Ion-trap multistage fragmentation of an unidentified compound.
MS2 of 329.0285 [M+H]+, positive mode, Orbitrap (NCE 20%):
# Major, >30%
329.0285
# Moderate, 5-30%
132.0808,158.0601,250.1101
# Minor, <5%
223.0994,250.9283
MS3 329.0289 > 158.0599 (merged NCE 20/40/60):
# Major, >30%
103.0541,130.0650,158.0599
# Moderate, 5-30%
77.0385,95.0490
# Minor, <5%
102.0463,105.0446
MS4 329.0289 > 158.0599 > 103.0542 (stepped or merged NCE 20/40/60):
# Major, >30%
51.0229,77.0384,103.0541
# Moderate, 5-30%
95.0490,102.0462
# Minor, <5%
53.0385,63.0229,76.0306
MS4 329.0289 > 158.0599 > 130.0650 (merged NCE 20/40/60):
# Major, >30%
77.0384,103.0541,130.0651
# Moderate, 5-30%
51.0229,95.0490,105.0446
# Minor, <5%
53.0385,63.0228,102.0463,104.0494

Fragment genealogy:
C16H14BrN2O+ -(C6H6BrN)-> C10H8NO+ -(C2HNO)-> C8H7+
C16H14BrN2O+ -(C6H6BrN)-> C10H8NO+ -(CO)-> C9H8N+
Question: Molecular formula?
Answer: C16H13BrN2O
Question: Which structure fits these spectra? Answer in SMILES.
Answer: Cc1ccc(C2C=NN(c3ccc(Br)cc3)C2=O)cc1
